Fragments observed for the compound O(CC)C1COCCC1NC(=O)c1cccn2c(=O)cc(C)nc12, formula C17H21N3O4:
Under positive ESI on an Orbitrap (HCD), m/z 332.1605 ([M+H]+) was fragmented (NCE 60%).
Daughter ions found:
Medium: 71.0491 [C4H7O+] 90.0338 108.0444 [C6H6NO+] 144.0557 [C8H6N3+] 146.0237 163.0504 186.0664 [C10H8N3O+] 205.0610
Strong: 55.0542 [C4H7+] 83.0491 [C5H7O+] 131.0604 [C8H7N2+] 187.0504 [C10H7N2O2+]
